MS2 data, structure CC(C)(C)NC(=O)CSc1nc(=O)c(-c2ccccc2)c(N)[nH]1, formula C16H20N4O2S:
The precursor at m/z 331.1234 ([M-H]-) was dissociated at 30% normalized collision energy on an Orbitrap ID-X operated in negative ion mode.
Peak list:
331.121;9 <C16H19N4O2S->
258.033;15
257.139;100
232.053;32 <C11H10N3OS->
218.038;12 <C10H8N3OS->
202.061;9
201.077;3
184.050;5 <C10H6N3O->
141.045;3
140.976;5
116.050;9
72.975;5 <C2HOS->
